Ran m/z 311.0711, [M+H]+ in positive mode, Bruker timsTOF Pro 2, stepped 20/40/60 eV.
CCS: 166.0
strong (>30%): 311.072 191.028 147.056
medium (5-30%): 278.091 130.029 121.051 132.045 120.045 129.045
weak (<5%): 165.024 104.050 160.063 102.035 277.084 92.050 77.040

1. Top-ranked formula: C14H10N6OS
2. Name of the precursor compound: 2-({[1,2,4]triazolo[1,5-a]pyrimidin-2-ylsulfanyl}methyl)-3,4-dihydroquinazolin-4-one
3. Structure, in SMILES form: O=c1[nH]c(CSc2nc3ncccn3n2)nc2ccccc12
